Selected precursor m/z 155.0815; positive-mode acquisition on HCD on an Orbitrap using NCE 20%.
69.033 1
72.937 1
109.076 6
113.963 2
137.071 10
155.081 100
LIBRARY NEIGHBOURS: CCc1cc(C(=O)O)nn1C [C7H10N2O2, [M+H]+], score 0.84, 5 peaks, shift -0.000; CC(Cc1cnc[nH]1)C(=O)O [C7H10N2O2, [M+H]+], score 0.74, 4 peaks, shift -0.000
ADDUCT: [M+H]+
NEUTRAL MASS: 154.0742
CANDIDATE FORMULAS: C7H10N2O2 (0.0 ppm)
FORMULA: C7H10N2O2
FRAGMENTS: 137.071 C7H9N2O+, 109.076 C6H9N2+
GROUPS: carboxylic acid; pyrazole
NAME: 5-isopropyl-1H-pyrazole-3-carboxylic acid
SMILES: CC(C)c1cc(C(=O)O)n[nH]1
